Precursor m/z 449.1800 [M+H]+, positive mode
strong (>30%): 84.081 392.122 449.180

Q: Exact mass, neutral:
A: 448.1711
Q: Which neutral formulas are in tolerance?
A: C17H29FN6O3S2 (+0.1 ppm), C18H25N8O4P (-2.0 ppm), C11H30FN10O2PS2 (+2.4 ppm), C12H24F4N10O2S (-3.0 ppm), C25H22F2N4O2 (+3.7 ppm); 111 CHNOPSFCl formulas within 5 ppm
Q: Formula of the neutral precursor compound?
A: C25H22F2N4O2
Q: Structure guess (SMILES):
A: CN1CCN(c2nc3c(F)cccc3c(=O)n2-c2ccc(Oc3ccc(F)cc3)cc2)CC1
Q: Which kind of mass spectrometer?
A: Orbitrap ID-X
Q: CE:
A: NCE 20%
